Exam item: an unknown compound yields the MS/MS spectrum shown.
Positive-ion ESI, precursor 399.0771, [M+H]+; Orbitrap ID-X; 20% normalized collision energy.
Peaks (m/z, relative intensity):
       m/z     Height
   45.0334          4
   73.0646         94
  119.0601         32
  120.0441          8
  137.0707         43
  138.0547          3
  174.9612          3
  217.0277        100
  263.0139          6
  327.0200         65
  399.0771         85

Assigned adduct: [M+H]+. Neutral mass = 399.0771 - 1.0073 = 398.0698 Da.
Elemental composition C17H19ClN2O5S (-1.2 ppm, RDBE 9), picked from 118 formulas within 5 ppm.
Fragment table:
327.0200 C13H12ClN2O4S+, loss of C4H8O
263.0139 C10H12ClO4S+, loss of C7H8N2O
137.0707 C7H9N2O+, loss of C10H11ClO4S
120.0441 C7H6NO+, loss of C10H14ClNO4S
119.0601 C7H7N2+, loss of C10H13ClO5S
73.0646 C4H9O+, loss of C13H11ClN2O4S
45.0334 C2H5O+, loss of C15H15ClN2O4S
The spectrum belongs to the C17H19ClN2O5S compound COCC(C)Oc1ccc(Cl)cc1S(=O)(=O)NC(=O)c1ccnc(C)c1.
